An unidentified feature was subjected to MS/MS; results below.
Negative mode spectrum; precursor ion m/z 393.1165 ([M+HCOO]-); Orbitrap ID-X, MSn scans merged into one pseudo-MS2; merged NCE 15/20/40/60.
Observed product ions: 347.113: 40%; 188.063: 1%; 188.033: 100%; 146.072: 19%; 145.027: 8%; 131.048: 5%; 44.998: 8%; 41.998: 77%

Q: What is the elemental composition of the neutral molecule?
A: C17H15F3N4O
Q: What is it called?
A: N-(2-{3-METHYL-3H-IMIDAZO[4,5-B]PYRIDIN-2-YL}ETHYL)-4-(TRIFLUOROMETHYL)BENZAMIDE
Q: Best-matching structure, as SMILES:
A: C(Cc1nc2cccnc2n1C)NC(=O)c1ccc(C(F)(F)F)cc1
